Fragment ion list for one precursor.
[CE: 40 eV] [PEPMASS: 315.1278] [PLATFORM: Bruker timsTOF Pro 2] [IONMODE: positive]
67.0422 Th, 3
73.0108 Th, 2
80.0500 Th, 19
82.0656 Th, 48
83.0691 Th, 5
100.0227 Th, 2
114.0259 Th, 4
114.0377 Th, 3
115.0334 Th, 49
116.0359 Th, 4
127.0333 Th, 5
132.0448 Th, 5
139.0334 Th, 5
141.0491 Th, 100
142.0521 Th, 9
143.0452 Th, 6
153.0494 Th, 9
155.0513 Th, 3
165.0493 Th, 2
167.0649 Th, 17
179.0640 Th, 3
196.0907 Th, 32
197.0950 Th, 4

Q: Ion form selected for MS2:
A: [M+H]+
Q: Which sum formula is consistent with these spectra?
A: C16H18N4OS
Q: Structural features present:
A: tertiary amine; aniline nitrogen; benzene ring; piperazine; thiazole
Q: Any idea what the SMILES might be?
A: Cc1csc(N2CCN(Cc3nc4ccccc4o3)CC2)n1
Q: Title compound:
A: 2-{[4-(4-methyl-1,3-thiazol-2-yl)piperazin-1-yl]methyl}-1,3-benzoxazole
